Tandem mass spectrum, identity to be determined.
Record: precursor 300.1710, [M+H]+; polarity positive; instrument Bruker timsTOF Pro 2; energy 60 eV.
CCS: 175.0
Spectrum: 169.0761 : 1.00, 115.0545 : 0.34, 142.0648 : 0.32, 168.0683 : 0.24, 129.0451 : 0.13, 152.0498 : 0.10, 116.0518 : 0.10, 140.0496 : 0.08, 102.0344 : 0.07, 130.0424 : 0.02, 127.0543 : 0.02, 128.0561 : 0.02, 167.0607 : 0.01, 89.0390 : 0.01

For [M+H]+ the neutral molecule weighs 300.1710 - 1.0073 = 299.1637.
With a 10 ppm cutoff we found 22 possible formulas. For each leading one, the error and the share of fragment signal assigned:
C8H23FN7O2P +0.8 ppm, 64%
C17H21N3O2 +1.2 ppm, 94%
C9H25N5O4S +3.3 ppm, 72%
C10H18FN9O +6.3 ppm, 73%
Record: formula C17H21N3O2; mass accuracy +1.2 ppm; RDBE 9; chosen by fragment support.
Reading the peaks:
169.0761 C11H9N2+, loss of C6H13NO2
168.0683 C11H8N2+, loss of C6H14NO2
152.0498 C11H6N+, loss of C6H16N2O2
142.0648 C10H8N+, loss of C7H14N2O2
129.0451 C8H5N2+, loss of C9H17NO2
Explained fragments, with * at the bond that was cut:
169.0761 *C1CC(*)N(c2ccc(C#N)cc2)C1
168.0683 *C1CC(*)N(c2ccc(C#N)cc2)C1
129.0451 *CN(*)c1ccc(C#N)cc1
The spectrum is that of 4-[(2S,4S)-4-methoxy-2-(pyrrolidine-1-carbonyl)pyrrolidin-1-yl]benzonitrile, C17H21N3O2, SMILES COC1CC(C(=O)N2CCCC2)N(c2ccc(C#N)cc2)C1.
